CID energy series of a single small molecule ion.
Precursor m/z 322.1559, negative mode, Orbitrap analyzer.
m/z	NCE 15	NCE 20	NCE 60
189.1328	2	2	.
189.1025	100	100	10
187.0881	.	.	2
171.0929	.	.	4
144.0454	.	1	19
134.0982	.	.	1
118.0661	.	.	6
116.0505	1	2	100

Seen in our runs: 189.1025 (C11H13N2O-) tops the low-energy scan, 116.0505 (C8H6N-) tops the high-energy scan.
Question: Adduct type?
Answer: [M-H]-
Question: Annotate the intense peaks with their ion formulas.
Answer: 189.1025 C11H13N2O-; 144.0454 C9H6NO-; 116.0505 C8H6N-
Question: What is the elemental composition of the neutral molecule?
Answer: C19H21N3O2
Question: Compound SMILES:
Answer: CCNC(=O)C1Cc2ccccc2N1C(=O)NCc1ccccc1
